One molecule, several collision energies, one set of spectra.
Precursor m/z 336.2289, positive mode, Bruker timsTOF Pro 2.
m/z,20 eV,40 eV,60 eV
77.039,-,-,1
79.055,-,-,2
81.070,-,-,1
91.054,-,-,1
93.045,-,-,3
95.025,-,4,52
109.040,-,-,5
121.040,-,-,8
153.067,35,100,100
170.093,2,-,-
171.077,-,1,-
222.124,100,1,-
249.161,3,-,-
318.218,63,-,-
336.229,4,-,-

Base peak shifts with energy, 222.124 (C11H16N3O2+) first, then 153.067 (C7H9N2O2+) at the top of the ramp.
PRECURSOR_TYPE: [M+H]+
Assign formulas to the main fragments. 318.218 C18H28N3O2+, 222.124 C11H16N3O2+, 153.067 C7H9N2O2+, 95.025 C4H3N2O+
Candidate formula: C18H29N3O3
Annotation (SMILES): COCCn1ccc(C(=O)N2CCCC2C2CCCCC2(C)O)n1
